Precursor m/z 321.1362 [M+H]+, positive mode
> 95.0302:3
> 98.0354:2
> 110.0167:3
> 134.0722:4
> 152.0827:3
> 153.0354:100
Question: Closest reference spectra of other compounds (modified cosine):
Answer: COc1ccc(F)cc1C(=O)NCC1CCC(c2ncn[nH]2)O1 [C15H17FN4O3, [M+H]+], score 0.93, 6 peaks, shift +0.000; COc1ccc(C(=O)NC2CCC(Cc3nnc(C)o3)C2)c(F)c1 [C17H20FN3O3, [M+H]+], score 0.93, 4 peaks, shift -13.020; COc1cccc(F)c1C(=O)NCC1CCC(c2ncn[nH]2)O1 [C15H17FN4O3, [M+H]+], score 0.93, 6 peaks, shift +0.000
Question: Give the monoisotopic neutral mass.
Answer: 320.1285
Question: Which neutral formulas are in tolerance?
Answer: C15H17FN4O3 (+1.4 ppm), C10H20F4N4OS (-1.5 ppm), C12H24ClF3N2S (-3.6 ppm), C10H15F3N8O (-9.9 ppm); 51 CHNOPSFCl formulas within 10 ppm
Question: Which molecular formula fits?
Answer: C15H17FN4O3
Question: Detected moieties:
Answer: amide, methoxy, benzene ring, aryl fluoride
Question: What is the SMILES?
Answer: COc1ccc(C(=O)NCC2CCC(c3ncn[nH]3)O2)c(F)c1
Question: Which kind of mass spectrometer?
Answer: Bruker timsTOF Pro 2
Question: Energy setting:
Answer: 40 eV
Question: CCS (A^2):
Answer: 174.0
